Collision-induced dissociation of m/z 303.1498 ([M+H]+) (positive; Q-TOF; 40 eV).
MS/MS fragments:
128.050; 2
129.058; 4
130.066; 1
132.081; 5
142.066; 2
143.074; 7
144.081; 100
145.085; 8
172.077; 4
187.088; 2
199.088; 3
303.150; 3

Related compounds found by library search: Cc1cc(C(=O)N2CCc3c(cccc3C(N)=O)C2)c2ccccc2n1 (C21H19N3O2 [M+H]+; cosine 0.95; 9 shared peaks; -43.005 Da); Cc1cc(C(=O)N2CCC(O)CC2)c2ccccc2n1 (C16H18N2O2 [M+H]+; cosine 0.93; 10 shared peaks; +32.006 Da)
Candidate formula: C20H18N2O
Which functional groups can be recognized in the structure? amide, benzene ring, pyridine
In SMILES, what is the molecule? Cc1cc(C(=O)N2CCc3ccccc3C2)c2ccccc2n1
